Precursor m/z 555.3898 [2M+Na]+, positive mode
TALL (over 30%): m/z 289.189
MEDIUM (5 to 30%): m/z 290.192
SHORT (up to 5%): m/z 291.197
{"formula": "C15H26N2O2", "precursor_ion": "C30H52N4NaO4+", "fragments": "289.189 C15H26N2NaO2+", "instrument": "Bruker timsTOF Pro 2", "collision_energy": "40 eV", "ccs": "233.6"}
